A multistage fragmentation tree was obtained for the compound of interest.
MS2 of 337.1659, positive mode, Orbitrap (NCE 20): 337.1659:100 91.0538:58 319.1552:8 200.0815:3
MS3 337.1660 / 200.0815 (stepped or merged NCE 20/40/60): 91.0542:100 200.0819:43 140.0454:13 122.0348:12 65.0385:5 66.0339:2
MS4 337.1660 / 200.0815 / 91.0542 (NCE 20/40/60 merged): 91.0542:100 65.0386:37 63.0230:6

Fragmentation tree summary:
C19H21N4O2+, minus C8H11NO gives C11H10N3O+, minus C4H3N3O gives C7H7+
1. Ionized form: [M+H]+
2. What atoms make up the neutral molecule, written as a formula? C19H20N4O2
3. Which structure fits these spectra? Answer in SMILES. O=C(Nc1ccn(Cc2ccccc2)n1)c1noc2c1CCCCC2
